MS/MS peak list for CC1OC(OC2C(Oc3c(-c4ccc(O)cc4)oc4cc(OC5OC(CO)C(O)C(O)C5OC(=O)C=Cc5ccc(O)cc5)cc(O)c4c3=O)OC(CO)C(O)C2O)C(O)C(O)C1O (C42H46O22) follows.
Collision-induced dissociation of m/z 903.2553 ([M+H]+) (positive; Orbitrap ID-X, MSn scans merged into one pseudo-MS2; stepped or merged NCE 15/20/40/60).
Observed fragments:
[
65.0386 = 14
69.0334 = 9
85.0282 = 2
91.0542 = 25
119.0491 = 50
121.0285 = 4
127.0389 = 2
147.0440 = 100
153.0183 = 7
287.0554 = 37
291.0868 = 11
309.0974 = 70
449.1087 = 2
]
